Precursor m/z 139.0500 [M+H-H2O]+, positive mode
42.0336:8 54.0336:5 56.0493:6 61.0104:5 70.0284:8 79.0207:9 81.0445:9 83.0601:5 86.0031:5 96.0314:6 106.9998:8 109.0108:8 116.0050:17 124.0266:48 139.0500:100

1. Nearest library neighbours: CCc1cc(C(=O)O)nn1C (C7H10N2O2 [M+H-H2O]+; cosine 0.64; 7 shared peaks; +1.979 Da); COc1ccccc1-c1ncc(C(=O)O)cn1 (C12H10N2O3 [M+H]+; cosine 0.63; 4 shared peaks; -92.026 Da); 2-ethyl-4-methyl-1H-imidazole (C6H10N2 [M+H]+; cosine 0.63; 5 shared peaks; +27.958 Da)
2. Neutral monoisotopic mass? 156.0535
3. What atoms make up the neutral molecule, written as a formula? C6H8N2O3
4. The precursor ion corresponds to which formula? C6H7N2O2+
5. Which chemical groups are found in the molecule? carboxylic acid; methoxy; pyrazole
6. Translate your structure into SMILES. COc1cc(C(=O)O)nn1C
7. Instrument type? Orbitrap ID-X
8. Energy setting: NCE 20%
